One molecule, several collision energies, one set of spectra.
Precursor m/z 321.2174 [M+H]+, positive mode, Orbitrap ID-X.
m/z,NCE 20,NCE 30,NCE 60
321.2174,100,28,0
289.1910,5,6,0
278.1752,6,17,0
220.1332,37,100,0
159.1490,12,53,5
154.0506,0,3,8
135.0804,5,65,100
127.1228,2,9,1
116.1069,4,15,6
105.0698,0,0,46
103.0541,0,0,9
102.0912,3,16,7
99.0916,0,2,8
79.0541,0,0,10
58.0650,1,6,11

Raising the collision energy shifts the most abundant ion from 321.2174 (C18H29N2O3+) to 135.0804 (C9H11O+).
{"fragments": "278.1752 C16H24NO3+; 220.1332 C13H18NO2+; 159.1490 C8H19N2O+; 135.0804 C9H11O+; 116.1069 C6H14NO+; 105.0698 C8H9+; 102.0912 C5H12NO+; 79.0541 C6H7+", "formula": "C18H28N2O3", "smiles": "COCCN1CCCN(C(=O)C(C)c2cccc(OC)c2)CC1"}
